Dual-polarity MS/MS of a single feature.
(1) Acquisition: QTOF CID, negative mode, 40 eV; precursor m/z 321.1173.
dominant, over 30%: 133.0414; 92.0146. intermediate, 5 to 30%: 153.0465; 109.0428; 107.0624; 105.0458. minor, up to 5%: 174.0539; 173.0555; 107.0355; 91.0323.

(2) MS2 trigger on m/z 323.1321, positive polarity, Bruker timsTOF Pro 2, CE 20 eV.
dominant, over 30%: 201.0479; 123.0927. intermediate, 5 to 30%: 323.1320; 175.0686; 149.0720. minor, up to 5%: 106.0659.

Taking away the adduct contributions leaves 322.1246 from 321.1173 as [M-H]-, 322.1248 from 323.1321 as [M+H]+.
1. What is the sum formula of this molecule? C15H16F2N4O2
2. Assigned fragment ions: from the [M+H]+ precursor, 201.0479 C8H7F2N2O2+; 175.0686 C7H9F2N2O+
3. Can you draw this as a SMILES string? Cc1cccc(CNC(=O)Nc2cccc(OCC(F)F)n2)n1
4. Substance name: 1-[6-(2,2-difluoroethoxy)pyridin-2-yl]-3-[(6-methylpyridin-2-yl)methyl]urea
